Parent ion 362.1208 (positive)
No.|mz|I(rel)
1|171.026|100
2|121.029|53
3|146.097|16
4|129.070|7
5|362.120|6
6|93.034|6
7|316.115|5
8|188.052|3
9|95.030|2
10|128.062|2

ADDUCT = [M+H]+
CANDIDATE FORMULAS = C19H17F2NO4 (+2.7 ppm), C9H24ClN7O2S2 (+3.8 ppm), C12H26ClFN3O2PS (-5.7 ppm), C16H21F2NO4S (-6.7 ppm); 94 CHNOPSFCl formulas within 10 ppm
FORMULA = C19H17F2NO4
FRAGMENTS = 316.115 C18H16F2NO2+, 188.052 C8H8F2NO2+, 171.026 C8H5F2O2+, 129.070 C10H9+, 121.029 C7H5O2+, 93.034 C6H5O+
SMILES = O=C(O)C1CCC(c2ccccc2)N1C(=O)c1ccc(OC(F)F)cc1
NAME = (5S)-1-[4-(difluoromethoxy)benzoyl]-5-phenylpyrrolidine-2-carboxylic acid
INSTRUMENT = Bruker timsTOF Pro 2
COLLISION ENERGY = 20/40/60 eV combined
CCS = 176.4
